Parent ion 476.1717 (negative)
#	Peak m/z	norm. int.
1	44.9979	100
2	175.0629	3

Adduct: [M+HCOO]-
Neutral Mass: 431.1740
Formula: C19H25N7O3S
Smiles: Cc1nn(C)c(C)c1S(=O)(=O)N1CCC(COc2ccc3nnc(C4CC4)n3n2)C1
Instrument: Orbitrap ID-X
Collision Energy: NCE 15%
